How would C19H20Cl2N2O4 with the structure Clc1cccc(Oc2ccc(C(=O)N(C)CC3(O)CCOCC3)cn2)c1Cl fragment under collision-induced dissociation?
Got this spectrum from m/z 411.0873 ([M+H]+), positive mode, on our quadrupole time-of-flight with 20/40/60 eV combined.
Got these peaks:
Tall (over 30%)	265.977 [C12H6Cl2NO2+], 411.088 [C19H21Cl2N2O4+], 393.076 [C19H19Cl2N2O3+]
Medium (5 to 30%)	203.014, 237.983 [C11H6Cl2NO+]
Short (up to 5%)	297.020 [C13H11Cl2N2O2+], 97.066 [C6H9O+], 239.999 [C11H8Cl2NO+], 110.097 [C7H12N+], 171.973, 231.009, 128.108 [C7H14NO+]
CCS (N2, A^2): 274.3
